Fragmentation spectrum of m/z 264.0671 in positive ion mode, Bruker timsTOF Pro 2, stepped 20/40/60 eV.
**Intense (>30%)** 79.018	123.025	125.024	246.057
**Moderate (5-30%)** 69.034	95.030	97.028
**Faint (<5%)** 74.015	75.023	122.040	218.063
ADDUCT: [M+H]+
NEUTRAL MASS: 263.0594
FORMULA: C13H10FNO4
FRAGMENTS: 246.057 C13H9FNO3+, 125.024 C6H5O3+, 123.025 C7H4FO+, 122.040 C7H5FN+, 97.028 C5H5O2+, 95.030 C6H4F+, 79.018 C5H3O+, 69.034 C4H5O+
GROUPS: carboxylic acid; amide; benzene ring; furan; aryl fluoride
SMILES: O=C(NCc1ccc(C(=O)O)o1)c1ccc(F)cc1
